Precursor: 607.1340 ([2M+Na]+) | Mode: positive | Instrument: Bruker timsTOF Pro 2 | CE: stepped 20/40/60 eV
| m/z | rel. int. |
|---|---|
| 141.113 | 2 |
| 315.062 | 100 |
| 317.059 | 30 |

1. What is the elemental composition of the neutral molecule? C13H13ClN4O2
2. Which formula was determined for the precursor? C26H26Cl2N8NaO4+
3. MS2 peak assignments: 315.062 C13H13ClN4NaO2+
4. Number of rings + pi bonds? 9
5. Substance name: 2-[(5-chloro-6-oxo-1-phenyl-1,6-dihydropyridazin-4-yl)amino]-N-methylacetamide
6. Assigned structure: CNC(=O)CNc1cnn(-c2ccccc2)c(=O)c1Cl
